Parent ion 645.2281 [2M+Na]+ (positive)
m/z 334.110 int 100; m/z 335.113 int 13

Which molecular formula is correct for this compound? C15H21NO4S
Peak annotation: 334.110 C15H21NNaO4S+
Which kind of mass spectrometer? Bruker timsTOF Pro 2
CE: 40 eV
Collision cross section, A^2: 248.8
